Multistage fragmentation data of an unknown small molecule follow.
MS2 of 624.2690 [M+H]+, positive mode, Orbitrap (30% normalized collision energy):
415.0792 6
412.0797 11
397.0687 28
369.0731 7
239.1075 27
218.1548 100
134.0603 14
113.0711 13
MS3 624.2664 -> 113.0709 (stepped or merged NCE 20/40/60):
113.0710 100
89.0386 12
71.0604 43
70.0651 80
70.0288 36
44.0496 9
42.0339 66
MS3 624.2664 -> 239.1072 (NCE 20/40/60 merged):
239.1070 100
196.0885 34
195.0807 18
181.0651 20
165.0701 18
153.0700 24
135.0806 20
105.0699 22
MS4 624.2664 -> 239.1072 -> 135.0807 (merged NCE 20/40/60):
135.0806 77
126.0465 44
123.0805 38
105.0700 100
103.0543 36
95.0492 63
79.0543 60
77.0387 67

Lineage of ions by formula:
C32H42N5O4S2+ -(C27H33N3O3S2)-> C5H9N2O+
Question: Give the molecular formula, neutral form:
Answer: C32H41N5O4S2
Question: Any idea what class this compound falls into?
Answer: Benzene and substituted derivatives / Toluenes
Question: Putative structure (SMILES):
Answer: COc1cc(C)c(Sc2cnc(NC(=O)c3ccc(CNC(C)C(C)(C)C)cc3)s2)cc1C(=O)N1CCN(C(C)=O)CC1
